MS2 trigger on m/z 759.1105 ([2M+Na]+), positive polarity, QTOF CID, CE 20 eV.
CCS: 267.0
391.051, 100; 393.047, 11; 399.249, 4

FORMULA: C14H16N4O4S2
FRAGMENTS: 391.051 C14H16N4NaO4S2+
